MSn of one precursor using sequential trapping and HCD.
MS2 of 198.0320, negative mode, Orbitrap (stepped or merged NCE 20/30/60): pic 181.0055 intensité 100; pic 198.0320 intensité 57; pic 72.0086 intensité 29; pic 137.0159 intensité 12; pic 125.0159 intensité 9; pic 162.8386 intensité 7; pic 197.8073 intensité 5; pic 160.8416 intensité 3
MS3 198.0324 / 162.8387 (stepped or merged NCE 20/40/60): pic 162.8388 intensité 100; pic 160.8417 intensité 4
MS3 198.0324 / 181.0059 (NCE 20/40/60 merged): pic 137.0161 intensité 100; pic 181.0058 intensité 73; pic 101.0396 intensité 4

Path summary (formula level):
C9H9ClNO2-, minus H3N gives C9H6ClO2-
Adduct	[M-H]-
Formula	C9H10ClNO2
Smiles	C(c1ccc(Cl)cc1)C(N)C(=O)O
Name	Fenclonine
